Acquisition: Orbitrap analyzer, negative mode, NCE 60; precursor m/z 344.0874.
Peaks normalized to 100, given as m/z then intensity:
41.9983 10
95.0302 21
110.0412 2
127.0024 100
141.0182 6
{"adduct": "[M-H]-", "formula": "C17H16FN3O2S", "groups": "amide, thioether, benzene ring, furan, pyrazole, aryl fluoride", "smiles": "Cn1nccc1-c1ccc(CNC(=O)CSc2ccc(F)cc2)o1"}
